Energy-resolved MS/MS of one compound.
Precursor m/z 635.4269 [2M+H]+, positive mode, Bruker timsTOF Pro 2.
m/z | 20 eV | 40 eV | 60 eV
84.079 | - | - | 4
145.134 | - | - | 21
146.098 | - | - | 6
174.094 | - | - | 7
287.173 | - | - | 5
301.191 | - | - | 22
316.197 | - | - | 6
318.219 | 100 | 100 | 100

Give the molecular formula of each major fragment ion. 318.219 C18H28N3O2+, 145.134 C7H17N2O+. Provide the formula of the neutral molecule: C18H27N3O2. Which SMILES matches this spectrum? CN(C)CC1CN(C(=O)Cc2cccc3c2CCNC3)CCO1.
